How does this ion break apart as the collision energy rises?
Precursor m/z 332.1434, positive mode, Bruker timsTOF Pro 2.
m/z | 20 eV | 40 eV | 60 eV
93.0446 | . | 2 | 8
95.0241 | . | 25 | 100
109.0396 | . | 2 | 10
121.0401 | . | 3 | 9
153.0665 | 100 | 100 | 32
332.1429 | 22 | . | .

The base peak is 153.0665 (C7H9N2O2+) when the collision energy is low and 95.0241 (C4H3N2O+) when it is high.
{"adduct": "[M+H]+", "fragments": "153.0665 C7H9N2O2+; 109.0396 C5H5N2O+; 95.0241 C4H3N2O+", "formula": "C17H21N3O2S", "name": "4-[1-(2-methoxyethyl)-1H-pyrazole-3-carbonyl]-2,2-dimethyl-3,4-dihydro-2H-1,4-benzothiazine", "smiles": "COCCn1ccc(C(=O)N2CC(C)(C)Sc3ccccc32)n1"}
